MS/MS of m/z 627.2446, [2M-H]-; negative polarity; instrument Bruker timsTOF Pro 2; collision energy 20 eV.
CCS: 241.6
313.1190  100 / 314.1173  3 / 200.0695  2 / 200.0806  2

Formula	C17H18N2O4
Precursor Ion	C34H35N4O8-
Fragments	313.1190 C17H17N2O4-
